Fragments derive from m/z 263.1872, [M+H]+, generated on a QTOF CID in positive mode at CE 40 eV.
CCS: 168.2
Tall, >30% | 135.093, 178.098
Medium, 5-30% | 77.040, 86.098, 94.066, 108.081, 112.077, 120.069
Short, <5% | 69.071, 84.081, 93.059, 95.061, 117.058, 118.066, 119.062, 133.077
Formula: C14H22N4O. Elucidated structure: Cc1n[nH]c2c1CC(NC(=O)N1CCCCC1)CC2.
